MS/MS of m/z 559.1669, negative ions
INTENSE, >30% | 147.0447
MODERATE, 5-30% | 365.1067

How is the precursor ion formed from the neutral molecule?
[M+HCOO]-
From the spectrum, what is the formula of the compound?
C23H30O13
Functional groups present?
ester; alcohol; glycoside; benzene ring
Please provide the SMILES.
CC(=O)OCC1OC(OC2(CO)OC(CO)C(OC(=O)C=Cc3ccccc3)C2O)C(O)C(O)C1O
Instrument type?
Orbitrap ID-X
Which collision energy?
NCE 20
